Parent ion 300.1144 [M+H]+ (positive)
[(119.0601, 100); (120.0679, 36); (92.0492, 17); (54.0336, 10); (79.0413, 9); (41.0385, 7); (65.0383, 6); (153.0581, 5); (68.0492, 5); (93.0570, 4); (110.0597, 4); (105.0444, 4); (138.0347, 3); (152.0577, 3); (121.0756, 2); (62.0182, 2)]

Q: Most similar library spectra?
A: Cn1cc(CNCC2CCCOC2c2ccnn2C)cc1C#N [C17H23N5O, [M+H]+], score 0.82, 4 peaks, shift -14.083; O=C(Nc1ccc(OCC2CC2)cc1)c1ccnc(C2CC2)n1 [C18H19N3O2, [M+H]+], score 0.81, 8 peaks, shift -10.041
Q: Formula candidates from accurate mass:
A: C16H14FN3O2 (+0.4 ppm), C17H18NO2P (-1.3 ppm), C11H15ClFN7 (+3.3 ppm), C19H13N3O (+4.2 ppm); 17 CHNOPSFCl formulas within 5 ppm
Q: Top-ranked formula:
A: C16H14FN3O2
Q: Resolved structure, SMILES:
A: O=C(c1ccnc(C2CC2)n1)N1CCOc2cccc(F)c21
Q: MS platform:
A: Orbitrap ID-X
Q: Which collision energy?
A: 60% (normalized)
